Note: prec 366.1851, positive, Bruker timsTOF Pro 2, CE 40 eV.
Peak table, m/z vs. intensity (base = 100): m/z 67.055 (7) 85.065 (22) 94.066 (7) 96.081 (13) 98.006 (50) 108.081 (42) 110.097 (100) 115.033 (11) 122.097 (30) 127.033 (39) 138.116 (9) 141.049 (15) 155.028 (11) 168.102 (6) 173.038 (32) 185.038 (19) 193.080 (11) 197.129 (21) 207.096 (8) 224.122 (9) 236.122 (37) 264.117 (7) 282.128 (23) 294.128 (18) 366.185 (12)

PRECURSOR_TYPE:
[M+H]+
Molecular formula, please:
C18H27N3O3S
Putative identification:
N-{6-azaspiro[2.5]octan-1-yl}-2-(oxan-4-yloxy)-N-[(1,3-thiazol-2-yl)methyl]acetamide
Tentative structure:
O=C(COC1CCOCC1)N(Cc1nccs1)C1CC12CCNCC2
